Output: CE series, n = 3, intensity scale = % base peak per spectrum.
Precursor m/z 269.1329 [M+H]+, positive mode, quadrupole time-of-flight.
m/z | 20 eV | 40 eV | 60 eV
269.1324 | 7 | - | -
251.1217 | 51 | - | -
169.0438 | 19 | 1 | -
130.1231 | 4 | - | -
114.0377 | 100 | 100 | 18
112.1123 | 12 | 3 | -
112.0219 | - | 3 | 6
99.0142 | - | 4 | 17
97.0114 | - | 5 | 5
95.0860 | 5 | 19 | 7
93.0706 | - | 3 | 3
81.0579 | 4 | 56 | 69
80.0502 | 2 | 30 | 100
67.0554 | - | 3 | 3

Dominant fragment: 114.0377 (C5H8NS+) at low energy, 80.0502 (C5H6N+) at high energy.
FRAGMENTS	251.1217 C13H19N2OS+; 169.0438 C7H9N2OS+; 114.0377 C5H8NS+; 112.1123 C7H14N+; 99.0142 C4H5NS+; 95.0860 C7H11+; 81.0579 C5H7N+; 80.0502 C5H6N+
FORMULA	C13H20N2O2S
SMILES	Cc1ccc(NC(=O)NCC2CCCCC2O)s1
